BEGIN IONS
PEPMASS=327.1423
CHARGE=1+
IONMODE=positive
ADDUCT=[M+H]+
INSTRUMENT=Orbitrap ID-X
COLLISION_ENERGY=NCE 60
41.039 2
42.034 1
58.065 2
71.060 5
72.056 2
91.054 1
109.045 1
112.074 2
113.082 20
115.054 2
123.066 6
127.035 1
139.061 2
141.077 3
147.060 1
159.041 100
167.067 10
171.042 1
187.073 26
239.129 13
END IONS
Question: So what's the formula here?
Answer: C15H17F3N4O
Question: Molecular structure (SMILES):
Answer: n1c(NC(=O)C(C)(C)c2cccc(C(F)(F)F)c2)nn(C)c1C
Question: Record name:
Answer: N-(1,5-dimethyl-1H-1,2,4-triazol-3-yl)-2-methyl-2-[3-(trifluoromethyl)phenyl]propanamide
